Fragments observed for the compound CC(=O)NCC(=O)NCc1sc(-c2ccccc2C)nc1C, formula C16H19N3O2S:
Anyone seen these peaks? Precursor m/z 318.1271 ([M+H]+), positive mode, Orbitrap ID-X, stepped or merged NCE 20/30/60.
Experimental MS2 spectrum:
318.127 | 99 / 203.076 | 30 / 202.068 | 1000 / 190.068 | 93 / 161.042 | 325 / 135.026 | 21 / 128.062 | 237 / 117.070 | 88 / 115.054 | 25 / 100.039 | 23 / 85.011 | 53 / 44.979 | 26 / 42.034 | 32
